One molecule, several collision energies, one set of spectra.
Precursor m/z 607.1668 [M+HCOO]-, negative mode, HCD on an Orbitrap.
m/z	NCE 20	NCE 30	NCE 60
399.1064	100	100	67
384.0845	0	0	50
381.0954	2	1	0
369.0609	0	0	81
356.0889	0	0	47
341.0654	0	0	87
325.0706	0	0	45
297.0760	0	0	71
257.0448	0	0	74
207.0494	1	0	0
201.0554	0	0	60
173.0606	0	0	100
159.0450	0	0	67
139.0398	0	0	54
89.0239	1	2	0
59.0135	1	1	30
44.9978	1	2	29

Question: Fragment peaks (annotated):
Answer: 384.0845 C20H16O8-, 369.0609 C19H13O8-, 356.0889 C19H16O7-, 341.0654 C18H13O7-, 325.0706 C18H13O6-, 297.0760 C17H13O5-, 257.0448 C14H9O5-, 201.0554 C12H9O3-
Question: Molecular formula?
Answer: C27H30O13
Question: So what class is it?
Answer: Lignan glycosides
Question: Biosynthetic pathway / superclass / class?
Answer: Shikimates and Phenylpropanoids / Lignans / Arylnaphthalene and aryltetralin lignans
Question: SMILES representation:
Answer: O1C(CO)C(O)C(O)C(O)C1Oc1c2c(cc3c1OCO3)C(c1cc(OC)c(O)c(OC)c1)C1C(=O)OCC1C2
Question: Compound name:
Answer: alpha-peltatin-beta-D-glucoside
